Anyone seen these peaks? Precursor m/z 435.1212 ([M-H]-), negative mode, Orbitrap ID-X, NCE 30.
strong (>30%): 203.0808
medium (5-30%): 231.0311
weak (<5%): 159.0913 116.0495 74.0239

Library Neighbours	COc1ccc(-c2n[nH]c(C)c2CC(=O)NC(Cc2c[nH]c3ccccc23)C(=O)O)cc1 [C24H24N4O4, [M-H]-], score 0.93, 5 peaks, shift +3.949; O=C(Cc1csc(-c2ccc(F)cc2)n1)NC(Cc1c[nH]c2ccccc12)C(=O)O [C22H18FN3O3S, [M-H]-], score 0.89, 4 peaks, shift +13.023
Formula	C23H21ClN4O3
Smiles	Cc1[nH]nc(-c2ccc(Cl)cc2)c1CC(=O)NC(Cc1c[nH]c2ccccc12)C(=O)O
